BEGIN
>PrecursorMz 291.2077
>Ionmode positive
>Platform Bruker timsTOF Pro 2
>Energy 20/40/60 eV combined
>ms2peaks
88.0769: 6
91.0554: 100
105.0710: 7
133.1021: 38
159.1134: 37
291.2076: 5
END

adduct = [M+H]+
neutral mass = 290.1994
precursor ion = C17H27N2O2+
fragments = 159.1134 C7H15N2O2+; 133.1021 C10H13+; 91.0554 C7H7+
diagnostic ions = 91.0554 = benzyl/tropylium
formula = C17H26N2O2
rdbe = 6
groups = amide, tertiary amine, benzene ring, morpholine
smiles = CC(C)C(c1ccccc1)N(C)CC(=O)N1CCOCC1
